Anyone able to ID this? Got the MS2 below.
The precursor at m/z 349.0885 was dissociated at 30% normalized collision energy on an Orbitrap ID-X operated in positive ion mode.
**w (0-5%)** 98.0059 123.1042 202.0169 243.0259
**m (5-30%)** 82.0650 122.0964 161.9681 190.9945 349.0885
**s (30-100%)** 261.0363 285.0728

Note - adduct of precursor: [M+H]+. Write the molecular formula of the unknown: C13H20N2O5S2. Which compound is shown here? 2-{4-hydroxy-1-[(2-methyl-1,3-thiazol-5-yl)sulfonyl]piperidin-4-yl}-2-methylpropanoic acid. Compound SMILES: Cc1ncc(S(=O)(=O)N2CCC(O)(C(C)(C)C(=O)O)CC2)s1.
